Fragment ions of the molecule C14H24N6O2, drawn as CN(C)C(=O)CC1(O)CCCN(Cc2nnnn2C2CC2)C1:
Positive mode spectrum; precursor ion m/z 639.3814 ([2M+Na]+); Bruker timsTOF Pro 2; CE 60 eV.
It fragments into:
92.9950,0.08 / 122.0585,0.11
164.0686,0.08 / 169.1346,0.04
176.0689,0.21 / 178.0844,0.07
181.1341,0.08 / 199.1449,0.36
203.1157,0.07 / 221.1267,0.97
244.1172,0.31 / 248.1379,0.25
331.1862,1.00
